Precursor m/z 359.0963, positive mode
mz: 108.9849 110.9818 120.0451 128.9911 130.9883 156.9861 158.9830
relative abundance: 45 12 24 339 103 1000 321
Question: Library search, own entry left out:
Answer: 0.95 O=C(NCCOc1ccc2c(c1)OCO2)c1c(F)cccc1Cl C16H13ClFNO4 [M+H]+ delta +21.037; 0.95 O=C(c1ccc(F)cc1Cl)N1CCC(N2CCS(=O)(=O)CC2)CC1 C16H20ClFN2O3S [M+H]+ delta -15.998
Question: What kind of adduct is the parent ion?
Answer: [M+H]+
Question: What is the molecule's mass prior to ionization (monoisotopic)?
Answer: 358.0884
Question: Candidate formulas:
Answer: C19H16ClFN2O2 (+1.6 ppm), C22H12F2N2O (-7.7 ppm), C13H23FO6S2 (-8.3 ppm); 124 CHNOPSFCl formulas within 10 ppm
Question: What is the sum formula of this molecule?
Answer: C19H16ClFN2O2
Question: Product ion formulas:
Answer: 156.9861 C7H3ClFO+, 128.9911 C6H3ClF+
Question: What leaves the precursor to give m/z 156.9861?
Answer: C12H14N2O
Question: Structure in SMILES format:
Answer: O=C(c1ccc(Cl)cc1F)N1CCCCC1c1nc2ccccc2o1
Question: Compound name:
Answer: 2-[1-(4-chloro-2-fluorobenzoyl)piperidin-2-yl]-1,3-benzoxazole
Question: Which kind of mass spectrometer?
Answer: Bruker timsTOF Pro 2
Question: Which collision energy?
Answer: 60 eV
Question: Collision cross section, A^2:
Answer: 181.8
